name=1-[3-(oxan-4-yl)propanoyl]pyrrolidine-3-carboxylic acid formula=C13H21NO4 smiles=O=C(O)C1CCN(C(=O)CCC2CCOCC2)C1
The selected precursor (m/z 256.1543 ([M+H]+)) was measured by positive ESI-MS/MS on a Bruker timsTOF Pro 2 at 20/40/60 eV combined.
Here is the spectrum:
116.071 100 C5H10NO2+
256.155 81 C13H22NO4+
98.060 44 C5H8NO+
238.144 37 C13H20NO3+
70.065 24 C4H8N+
95.086 24 C7H11+
142.050 18 C6H8NO3+
226.144 17 C12H20NO3+
141.092 11 C8H13O2+
123.081 8 C8H11O+
114.055 8 C5H8NO2+
67.055 7 C5H7+
81.070 6 C6H9+
77.038 5 C6H5+
79.054 5 C6H7+
93.069 5 C7H9+
124.039 4 C6H6NO2+
69.034 4 C4H5O+
68.050 4 C4H6N+
97.065 4 C6H9O+
Collision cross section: 155.2
